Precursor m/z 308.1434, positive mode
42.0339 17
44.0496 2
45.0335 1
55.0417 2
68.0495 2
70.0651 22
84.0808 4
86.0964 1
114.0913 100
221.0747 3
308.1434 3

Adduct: [M+H]+
Neutral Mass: 307.1354
Formula: C15H21N3O2S
Precursor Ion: C15H22N3O2S+
Class: Organoheterocyclic compounds / Benzimidazoles
Groups: tertiary amine; thioether; benzene ring; morpholine; imidazole
Name: Fabomotizole
Smiles: CCOc1ccc2nc(SCCN3CCOCC3)[nH]c2c1
Instrument: Orbitrap ID-X, MSn scans merged into one pseudo-MS2
Collision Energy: NCE 20/30/40/60 merged
